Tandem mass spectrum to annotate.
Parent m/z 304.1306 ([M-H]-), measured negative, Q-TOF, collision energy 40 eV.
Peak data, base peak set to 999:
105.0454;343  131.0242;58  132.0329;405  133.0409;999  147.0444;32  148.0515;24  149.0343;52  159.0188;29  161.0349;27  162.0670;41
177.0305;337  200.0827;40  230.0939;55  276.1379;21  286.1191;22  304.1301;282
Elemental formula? C15H19N3O4. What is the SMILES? CC1(C)CN(C(=O)c2cc(-c3ccoc3)n[nH]2)CC(CO)O1.
